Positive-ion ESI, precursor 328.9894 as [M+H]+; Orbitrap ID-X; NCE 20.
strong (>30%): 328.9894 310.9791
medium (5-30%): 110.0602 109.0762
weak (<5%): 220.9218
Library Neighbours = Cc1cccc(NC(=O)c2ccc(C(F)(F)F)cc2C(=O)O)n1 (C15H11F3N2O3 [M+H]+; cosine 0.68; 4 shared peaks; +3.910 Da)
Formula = C10H9IN4O
Neutral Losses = H2O (water) to 310.9791
Name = 4-iodo-N-(2-pyridinylmethyl)-1H-pyrazole-3-carboxamide
Smiles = O=C(NCc1ccccn1)c1[nH]ncc1I
